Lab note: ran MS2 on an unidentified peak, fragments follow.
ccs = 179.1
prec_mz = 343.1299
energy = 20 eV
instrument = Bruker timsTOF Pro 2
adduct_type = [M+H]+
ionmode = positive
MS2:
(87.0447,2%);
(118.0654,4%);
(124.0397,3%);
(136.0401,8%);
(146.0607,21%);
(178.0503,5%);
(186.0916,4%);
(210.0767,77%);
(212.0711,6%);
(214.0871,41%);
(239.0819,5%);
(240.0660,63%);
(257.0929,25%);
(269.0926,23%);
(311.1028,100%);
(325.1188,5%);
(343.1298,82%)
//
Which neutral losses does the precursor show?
CH4O (methanol) to 311.1028
Determine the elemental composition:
C18H18N2O5
Substructures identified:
ester, amide, lactam, methoxy, benzene ring, furan
Write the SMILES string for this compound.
COC(=O)CCNC(=O)c1occc1CN1C(=O)Cc2ccccc21
Record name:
methyl 3-({3-[(2-oxo-2,3-dihydro-1H-indol-1-yl)methyl]furan-2-yl}formamido)propanoate
